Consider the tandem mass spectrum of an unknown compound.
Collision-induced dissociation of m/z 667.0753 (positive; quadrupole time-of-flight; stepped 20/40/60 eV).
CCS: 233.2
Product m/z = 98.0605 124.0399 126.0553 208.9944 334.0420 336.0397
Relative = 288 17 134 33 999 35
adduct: [2M+H]+
formula: C15H12ClN3O2S
smiles: CN1CC(c2nc(-c3sc4ccccc4c3Cl)no2)CC1=O
name: 4-[3-(3-chloro-1-benzothiophen-2-yl)-1,2,4-oxadiazol-5-yl]-1-methylpyrrolidin-2-one
